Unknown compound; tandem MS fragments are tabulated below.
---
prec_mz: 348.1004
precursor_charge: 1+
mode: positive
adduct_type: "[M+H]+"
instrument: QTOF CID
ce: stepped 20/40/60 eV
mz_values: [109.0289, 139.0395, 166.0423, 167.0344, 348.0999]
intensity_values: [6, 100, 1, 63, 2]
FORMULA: C18H18ClNO4
GROUPS: amide, benzene ring, aryl chloride
SMILES: Cc1occc(=O)c1OCC(=O)N1CC(C)(C)c2ccc(Cl)cc21
